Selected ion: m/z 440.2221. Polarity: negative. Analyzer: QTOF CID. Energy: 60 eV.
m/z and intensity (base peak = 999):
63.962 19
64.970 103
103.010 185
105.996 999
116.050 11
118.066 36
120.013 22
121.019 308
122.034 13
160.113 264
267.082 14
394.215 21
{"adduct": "[M+HCOO]-", "neutral_mass": "395.2243", "formula": "C20H33N3O3S", "precursor_ion": "C21H34N3O5S-", "fragments": "121.019 C3H7NO2S-; 118.066 C8H8N-; 105.996 C2H4NO2S-; 103.010 C3H5NOS-; 64.970 HO2S-", "groups": "sulfonamide; urea; benzene ring", "smiles": "CC1CCC(N(C)C(=O)NCc2ccc(CS(=O)(=O)NC(C)C)cc2)CC1"}
